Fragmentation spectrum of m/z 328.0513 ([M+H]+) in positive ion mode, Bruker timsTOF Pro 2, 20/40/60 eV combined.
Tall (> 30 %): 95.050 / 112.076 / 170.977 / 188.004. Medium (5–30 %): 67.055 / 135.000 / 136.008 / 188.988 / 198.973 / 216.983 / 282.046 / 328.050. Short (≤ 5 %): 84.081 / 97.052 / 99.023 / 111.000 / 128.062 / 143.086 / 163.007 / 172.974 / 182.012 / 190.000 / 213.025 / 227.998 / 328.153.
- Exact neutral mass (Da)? 327.0429
- Formula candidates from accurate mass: C15H15Cl2NO3 (+3.4 ppm), C17H11FNO3P (-6.2 ppm), C17H5F4N3 (+6.3 ppm), C8H12Cl2FN7O2 (+8.2 ppm); 89 CHNOPSFCl formulas within 10 ppm
- Elemental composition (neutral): C15H15Cl2NO3
- Which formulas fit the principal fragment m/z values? 188.004 C8H8Cl2N+; 170.977 C8H5Cl2+; 112.076 C6H10NO+
- Structure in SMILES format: CC(NC(=O)C1CC12CC2)(C(=O)O)c1ccc(Cl)c(Cl)c1
